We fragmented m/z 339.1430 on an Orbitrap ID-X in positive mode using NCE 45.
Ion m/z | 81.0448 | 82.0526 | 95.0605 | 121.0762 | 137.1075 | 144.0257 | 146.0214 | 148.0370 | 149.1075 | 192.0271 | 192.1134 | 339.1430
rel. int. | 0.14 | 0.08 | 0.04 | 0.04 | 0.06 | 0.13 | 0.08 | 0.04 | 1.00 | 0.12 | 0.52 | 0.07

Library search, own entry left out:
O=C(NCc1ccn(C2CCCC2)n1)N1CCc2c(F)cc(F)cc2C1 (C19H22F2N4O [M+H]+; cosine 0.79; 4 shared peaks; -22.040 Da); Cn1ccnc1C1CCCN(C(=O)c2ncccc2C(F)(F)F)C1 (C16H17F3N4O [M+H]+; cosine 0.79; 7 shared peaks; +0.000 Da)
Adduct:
[M+H]+
What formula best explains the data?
C16H17F3N4O
Fragment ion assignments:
192.1134 C10H14N3O+; 149.1075 C9H13N2+; 81.0448 C4H5N2+
Which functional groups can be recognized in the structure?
amide; pyridine; piperidine; imidazole; trifluoromethyl
Translate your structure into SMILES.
O=C(c1ncccc1C(F)(F)F)N1CCC(Cc2ncc[nH]2)CC1
